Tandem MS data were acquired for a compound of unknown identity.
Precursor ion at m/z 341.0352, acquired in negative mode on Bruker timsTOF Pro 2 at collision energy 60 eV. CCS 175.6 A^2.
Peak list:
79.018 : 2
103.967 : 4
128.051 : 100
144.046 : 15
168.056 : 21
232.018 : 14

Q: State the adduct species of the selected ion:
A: [M-H]-
Q: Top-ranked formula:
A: C15H10N4O4S
Q: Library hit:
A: N-[5-(furan-2-yl)-1,3,4-oxadiazol-2-yl]quinoline-5-sulfonamide
Q: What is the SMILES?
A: O=S(=O)(Nc1nnc(-c2ccco2)o1)c1cccc2ncccc12
